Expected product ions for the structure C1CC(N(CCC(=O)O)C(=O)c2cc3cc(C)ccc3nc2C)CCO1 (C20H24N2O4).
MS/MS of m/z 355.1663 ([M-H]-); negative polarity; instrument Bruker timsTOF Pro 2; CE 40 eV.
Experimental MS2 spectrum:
mz,intensity
156.0813,999
283.1364,138
283.1467,568
CCS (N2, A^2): 198.8
